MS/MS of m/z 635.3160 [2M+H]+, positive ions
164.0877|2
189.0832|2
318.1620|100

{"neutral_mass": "317.1540", "formula": "C17H20FN3O2", "instrument": "Bruker timsTOF Pro 2", "collision_energy": "20 eV", "ccs": "241.8"}
